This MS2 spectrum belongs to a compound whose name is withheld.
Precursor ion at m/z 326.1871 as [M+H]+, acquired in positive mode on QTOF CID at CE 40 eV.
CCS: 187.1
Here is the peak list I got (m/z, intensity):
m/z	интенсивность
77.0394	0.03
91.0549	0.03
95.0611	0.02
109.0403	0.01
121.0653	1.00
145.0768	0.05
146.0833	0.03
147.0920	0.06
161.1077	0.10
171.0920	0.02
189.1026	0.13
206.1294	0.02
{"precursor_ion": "C19H24N3O2+", "formula": "C19H23N3O2", "rdbe": "10", "groups": "amide, phenol, benzene ring, pyrazole", "smiles": "C12(c3ccnn3C)CCC(C1)C2C(=O)NCc1ccc(O)c(C)c1", "name": "N-[(4-hydroxy-3-methylphenyl)methyl]-1-(1-methyl-1H-pyrazol-5-yl)bicyclo[2.1.1]hexane-5-carboxamide"}
